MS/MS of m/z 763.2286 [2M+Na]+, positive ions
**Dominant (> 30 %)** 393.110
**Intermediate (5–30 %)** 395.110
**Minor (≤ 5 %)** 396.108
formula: C16H22N2O6S
instrument: Bruker timsTOF Pro 2
collision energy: 20 eV
ccs: 272.5
